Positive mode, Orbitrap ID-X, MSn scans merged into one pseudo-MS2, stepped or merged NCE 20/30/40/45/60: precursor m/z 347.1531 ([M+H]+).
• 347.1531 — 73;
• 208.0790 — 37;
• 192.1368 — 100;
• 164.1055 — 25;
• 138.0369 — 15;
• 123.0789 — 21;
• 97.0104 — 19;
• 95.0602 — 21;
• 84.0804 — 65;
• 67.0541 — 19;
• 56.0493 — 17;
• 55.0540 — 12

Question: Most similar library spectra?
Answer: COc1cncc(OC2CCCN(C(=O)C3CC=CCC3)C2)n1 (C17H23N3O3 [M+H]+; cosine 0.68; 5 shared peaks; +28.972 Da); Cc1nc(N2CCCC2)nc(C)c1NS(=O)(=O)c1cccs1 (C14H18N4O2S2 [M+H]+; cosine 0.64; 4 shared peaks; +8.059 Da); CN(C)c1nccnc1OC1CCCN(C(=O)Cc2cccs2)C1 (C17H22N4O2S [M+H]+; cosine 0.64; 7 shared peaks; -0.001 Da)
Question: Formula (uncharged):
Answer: C17H22N4O2S
Question: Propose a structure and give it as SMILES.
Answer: CCOc1nccnc1NC1CCN(C(=O)Cc2cccs2)CC1
Question: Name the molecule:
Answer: 1-{4-[(3-ETHOXYPYRAZIN-2-YL)AMINO]PIPERIDIN-1-YL}-2-(THIOPHEN-2-YL)ETHAN-1-ONE
